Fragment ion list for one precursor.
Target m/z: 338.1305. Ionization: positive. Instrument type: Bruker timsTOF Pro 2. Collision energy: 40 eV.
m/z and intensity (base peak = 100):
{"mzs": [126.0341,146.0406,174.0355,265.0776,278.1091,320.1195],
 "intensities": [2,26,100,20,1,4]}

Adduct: [M+H]+
Neutral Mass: 337.1227
Precursor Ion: C19H17FN3O2+
Fragments: 320.1195 C19H15FN3O+, 265.0776 C16H10FN2O+, 174.0355 C10H5FNO+, 146.0406 C9H5FN+
Neutral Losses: H2O (water) to 320.1195
Formula: C19H16FN3O2
Rdbe: 13
Groups: amide, benzene ring, pyridine, aryl fluoride
Smiles: CC(=O)N(C)c1ccc(NC(=O)c2cc(F)cc3cccnc23)cc1
